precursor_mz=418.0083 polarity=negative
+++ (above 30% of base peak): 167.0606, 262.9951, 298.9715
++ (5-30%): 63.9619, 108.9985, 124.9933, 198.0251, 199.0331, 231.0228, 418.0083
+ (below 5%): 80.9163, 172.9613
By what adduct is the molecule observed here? [M-H]-. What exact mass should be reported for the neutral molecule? 419.0165. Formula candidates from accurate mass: C18H14ClN3O3S2 (-2.2 ppm), C10H12ClF6N3O4S (+3.5 ppm), C12H19Cl2F4NO2S2 (-3.5 ppm), C12H11Cl2F4N5O3 (-4.6 ppm); 136 CHNOPSFCl formulas within 5 ppm. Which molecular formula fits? C18H14ClN3O3S2. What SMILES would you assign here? C(=O)(Nc1ccccc1)NS(=O)(=O)c1cnccc1Sc1ccccc1Cl. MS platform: Orbitrap ID-X. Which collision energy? stepped or merged NCE 20/30/60.
